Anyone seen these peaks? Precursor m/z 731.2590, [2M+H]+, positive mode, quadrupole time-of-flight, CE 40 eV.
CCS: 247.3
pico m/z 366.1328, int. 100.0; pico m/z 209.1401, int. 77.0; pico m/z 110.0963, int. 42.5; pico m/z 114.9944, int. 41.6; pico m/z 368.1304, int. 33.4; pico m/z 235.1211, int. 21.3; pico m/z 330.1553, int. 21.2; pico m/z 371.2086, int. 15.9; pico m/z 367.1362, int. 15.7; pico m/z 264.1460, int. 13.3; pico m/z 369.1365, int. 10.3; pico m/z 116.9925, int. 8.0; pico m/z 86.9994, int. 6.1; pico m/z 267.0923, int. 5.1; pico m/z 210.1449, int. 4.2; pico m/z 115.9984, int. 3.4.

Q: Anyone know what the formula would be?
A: C16H20ClN5O3
Q: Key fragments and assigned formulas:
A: 366.1328 C16H21ClN5O3+; 209.1401 C10H17N4O+; 110.0963 C7H12N+
Q: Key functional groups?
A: urea, pyrrolidine, furan, aryl chloride
Q: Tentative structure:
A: Cn1c(C2C(C3CC3)CCN2C(=O)NCc2ccc(Cl)o2)n[nH]c1=O
